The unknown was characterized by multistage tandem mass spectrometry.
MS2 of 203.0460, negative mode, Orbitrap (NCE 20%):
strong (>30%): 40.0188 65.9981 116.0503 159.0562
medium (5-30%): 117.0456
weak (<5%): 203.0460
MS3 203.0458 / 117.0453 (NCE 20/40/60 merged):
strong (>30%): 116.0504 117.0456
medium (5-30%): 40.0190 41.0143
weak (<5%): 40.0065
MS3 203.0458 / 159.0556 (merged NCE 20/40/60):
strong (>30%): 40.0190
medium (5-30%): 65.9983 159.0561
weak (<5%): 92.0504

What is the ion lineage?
C10H7N2O3-, minus CO2 gives C9H7N2O-
{"adduct": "[M-H]-", "formula": "C10H8N2O3", "smiles": "O=C(O)c1cc(=O)n(-c2ccccc2)[nH]1", "name": "5-oxo-1-phenyl-2,5-dihydro-1H-pyrazole-3-carboxylic acid"}
